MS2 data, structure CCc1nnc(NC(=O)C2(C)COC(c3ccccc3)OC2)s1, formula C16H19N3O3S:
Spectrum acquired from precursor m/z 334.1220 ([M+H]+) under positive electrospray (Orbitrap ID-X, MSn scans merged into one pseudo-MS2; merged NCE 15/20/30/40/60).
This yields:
334.122/185 228.080/999 198.070/72 184.090/141 170.075/50 156.022/203 142.043/758 113.017/548 84.985/140 69.033/66 69.008/66 59.990/114 57.975/143 56.049/81 55.054/37 54.034/38
